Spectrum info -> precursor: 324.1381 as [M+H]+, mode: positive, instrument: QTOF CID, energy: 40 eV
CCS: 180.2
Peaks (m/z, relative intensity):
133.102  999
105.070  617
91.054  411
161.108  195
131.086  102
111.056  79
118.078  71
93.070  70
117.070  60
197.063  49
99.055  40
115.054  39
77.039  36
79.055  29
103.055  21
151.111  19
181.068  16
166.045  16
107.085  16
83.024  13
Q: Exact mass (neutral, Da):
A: 323.1304
Q: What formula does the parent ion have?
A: C15H22N3O3S+
Q: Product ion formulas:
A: 133.102 C10H13+, 131.086 C10H11+, 111.056 C5H7N2O+
Q: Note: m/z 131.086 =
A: C10H11+
Q: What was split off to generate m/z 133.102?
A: C5H9N3O3S
Q: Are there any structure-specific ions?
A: 77.039 = phenyl
Q: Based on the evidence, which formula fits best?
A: C15H21N3O3S
Q: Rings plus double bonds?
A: 7
Q: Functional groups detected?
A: sulfonamide; benzene ring
Q: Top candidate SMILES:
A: Cc1noc(CCNS(=O)(=O)c2ccc(C(C)(C)C)cc2)n1
